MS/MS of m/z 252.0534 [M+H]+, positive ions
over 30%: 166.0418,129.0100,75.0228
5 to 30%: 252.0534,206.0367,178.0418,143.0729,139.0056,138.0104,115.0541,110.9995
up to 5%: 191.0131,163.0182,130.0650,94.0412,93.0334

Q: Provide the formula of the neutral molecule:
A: C11H10ClN3O2
Q: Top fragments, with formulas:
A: 110.9995 C6H4Cl+, 75.0228 C6H3+
Q: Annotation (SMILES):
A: c1ccc(-n2nnc(C(=O)O)c2CC)cc1Cl
Q: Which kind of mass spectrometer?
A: Orbitrap ID-X, MSn scans merged into one pseudo-MS2
Q: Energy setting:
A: NCE 20/30/40/60 merged
